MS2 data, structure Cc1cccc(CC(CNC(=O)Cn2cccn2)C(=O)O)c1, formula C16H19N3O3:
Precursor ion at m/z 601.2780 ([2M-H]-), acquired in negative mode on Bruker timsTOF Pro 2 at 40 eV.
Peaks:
> 30 %: m/z 300.1368
5–30 %: m/z 124.0507, 124.0547
≤ 5 %: m/z 192.1010
